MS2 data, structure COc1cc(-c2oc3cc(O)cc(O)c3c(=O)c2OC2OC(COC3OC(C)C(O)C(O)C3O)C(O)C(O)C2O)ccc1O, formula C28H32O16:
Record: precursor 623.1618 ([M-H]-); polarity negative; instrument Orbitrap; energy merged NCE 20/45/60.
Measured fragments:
#1 x=315.0509 y=100 (C16H11O7-)
#2 x=314.0431 y=60 (C16H10O7-)
#3 x=299.0190 y=56 (C15H7O7-)
#4 x=300.0268 y=44 (C15H8O7-)
#5 x=271.0240 y=31 (C14H7O6-)
#6 x=243.0290 y=16
#7 x=623.1626 y=13 (C28H31O16-)
#8 x=255.0290 y=11 (C14H7O5-)
#9 x=285.0399 y=8 (C15H9O6-)
#10 x=272.0319 y=5 (C14H8O6-)
#11 x=257.0447 y=4 (C14H9O5-)
#12 x=244.0369 y=2
#13 x=151.0033 y=2 (C7H3O4-)
#14 x=227.0341 y=2
#15 x=287.0557 y=2 (C15H11O6-)
